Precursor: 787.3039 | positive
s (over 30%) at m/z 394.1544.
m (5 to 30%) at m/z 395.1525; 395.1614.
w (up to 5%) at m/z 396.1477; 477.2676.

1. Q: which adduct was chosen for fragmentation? [2M+H]+
2. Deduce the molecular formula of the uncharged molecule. C17H23N5O4S
3. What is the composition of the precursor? C34H47N10O8S2+
4. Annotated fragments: 394.1544 C17H24N5O4S+
5. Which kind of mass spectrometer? Bruker timsTOF Pro 2
6. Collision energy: 40 eV
7. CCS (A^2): 269.1
